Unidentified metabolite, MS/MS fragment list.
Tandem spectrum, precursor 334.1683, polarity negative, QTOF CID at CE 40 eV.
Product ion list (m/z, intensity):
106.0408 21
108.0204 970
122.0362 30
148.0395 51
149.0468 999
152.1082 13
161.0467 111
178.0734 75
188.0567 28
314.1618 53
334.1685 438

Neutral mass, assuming [M-H]-: 334.1683 + 1.0073 = 335.1756 Da.
Mass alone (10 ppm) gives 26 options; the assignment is C16H22FN5O2, error -0.5 ppm, RDBE 8.
Working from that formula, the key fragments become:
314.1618 C16H20N5O2-, loss of hydrogen fluoride (FH)
178.0734 C7H8N5O-, loss of C9H13FO
161.0467 C7H5N4O-, loss of C9H16FNO
149.0468 C6H5N4O-, loss of C10H16FNO
The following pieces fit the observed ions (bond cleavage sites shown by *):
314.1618 *C(CC1CCCCC1)C(=O)NCCc1nnc2c(=O)[nH]ccn12
178.0734 *NCCc1nnc2c(=O)[nH]ccn12
161.0467 *CCc1nnc2c(=O)[nH]ccn12
149.0468 *Cc1nnc2c(=O)[nH]ccn12
So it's O=C(NCCc1nnc2c(=O)[nH]ccn12)C(F)CC1CCCCC1, which fits C16H22FN5O2.
No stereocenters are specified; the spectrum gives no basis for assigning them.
